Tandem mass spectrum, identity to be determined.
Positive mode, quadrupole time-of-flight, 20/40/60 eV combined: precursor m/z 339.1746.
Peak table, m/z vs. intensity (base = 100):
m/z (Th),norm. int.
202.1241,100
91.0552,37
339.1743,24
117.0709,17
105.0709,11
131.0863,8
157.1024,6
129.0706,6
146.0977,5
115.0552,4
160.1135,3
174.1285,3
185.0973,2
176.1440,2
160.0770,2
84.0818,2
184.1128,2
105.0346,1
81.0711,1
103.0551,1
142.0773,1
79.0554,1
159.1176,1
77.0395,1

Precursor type [M+H]+; M(neutral) = 339.1746 - 1.0073 = 338.1673 Da.
Mass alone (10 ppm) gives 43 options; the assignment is C17H26N2O3S, error +2.7 ppm, RDBE 6.
Fragment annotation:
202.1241 C13H16NO+, loss of C4H11NO2S
131.0863 C10H11+, loss of C7H16N2O3S
117.0709 C9H9+, loss of C8H18N2O3S
105.0709 C8H9+, loss of C9H18N2O3S
91.0552 C7H7+, loss of C10H20N2O3S; benzyl/tropylium
Structure: C1CN(C(=O)NCCS(=O)(=O)CC)CCCC1c1ccccc1 (C17H26N2O3S).
